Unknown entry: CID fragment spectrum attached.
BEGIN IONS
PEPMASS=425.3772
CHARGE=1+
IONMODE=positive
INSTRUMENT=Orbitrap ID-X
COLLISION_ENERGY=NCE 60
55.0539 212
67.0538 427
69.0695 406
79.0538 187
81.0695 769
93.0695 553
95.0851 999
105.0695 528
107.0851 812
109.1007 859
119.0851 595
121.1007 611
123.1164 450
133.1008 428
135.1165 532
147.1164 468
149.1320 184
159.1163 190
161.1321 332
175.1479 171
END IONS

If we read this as [M+H-2H2O]+, the neutral should be 425.3772 + 35.0139 = 460.3911 Da.
Formula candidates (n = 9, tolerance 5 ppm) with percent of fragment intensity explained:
C24H53N4O2P +1.0 ppm, 98%
C30H52O3 -1.3 ppm, 100%
C23H49FN6O2 +2.1 ppm, 98%
Of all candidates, C30H52O3 explains the product ions best (-1.3 ppm, RDBE 5).
Proposed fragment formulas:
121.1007 C9H13+, loss of C21H36O
119.0851 C9H11+, loss of C21H38O
109.1007 C8H13+, loss of C22H36O
107.0851 C8H11+, loss of C22H38O
95.0851 C7H11+, loss of C23H38O
93.0695 C7H9+, loss of C23H40O
81.0695 C6H9+, loss of C24H40O
Cleavage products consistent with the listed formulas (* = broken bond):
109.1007 *C(*)(C)CCC=C(C)C
107.0851 *C(*)(C)CCC=C(C)C
81.0695 *CCC=C(C)C
NP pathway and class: Terpenoids > Triterpenoids > Dammarane and Protostane triterpenoids
Name: Protopanaxadiol; Formula: C30H52O3; SMILES: C(CC=C(C)C)C(C)(O)C1CCC2(C)C1C(O)CC1C3(C)CCC(O)C(C)(C)C3CCC12C
